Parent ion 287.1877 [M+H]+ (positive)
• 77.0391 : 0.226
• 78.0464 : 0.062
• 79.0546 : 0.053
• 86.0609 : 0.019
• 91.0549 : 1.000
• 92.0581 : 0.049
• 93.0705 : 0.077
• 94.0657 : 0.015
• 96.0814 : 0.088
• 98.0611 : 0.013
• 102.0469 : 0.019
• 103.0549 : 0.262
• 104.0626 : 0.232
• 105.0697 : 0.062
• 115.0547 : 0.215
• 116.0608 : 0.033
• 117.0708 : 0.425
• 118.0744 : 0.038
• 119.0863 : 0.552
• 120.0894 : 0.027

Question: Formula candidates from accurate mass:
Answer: C13H23FN4O2 (-0.3 ppm), C15H27ClN2O (-2.7 ppm), C8H24ClFN8 (+2.7 ppm), C16H22N4O (+3.7 ppm), C11H22F4N4 (+8.3 ppm); 11 CHNOPSFCl formulas within 10 ppm
Question: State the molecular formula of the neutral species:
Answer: C16H22N4O
Question: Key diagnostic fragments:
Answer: 91.0549 = benzyl/tropylium, 77.0391 = phenyl
Question: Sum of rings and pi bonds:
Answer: 8
Question: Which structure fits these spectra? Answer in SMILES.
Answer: Cc1ccc(CCN2CCC(O)(Cn3ccnn3)C2)cc1
Question: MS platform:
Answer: Bruker timsTOF Pro 2
Question: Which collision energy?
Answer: 60 eV
Question: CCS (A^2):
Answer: 165.5
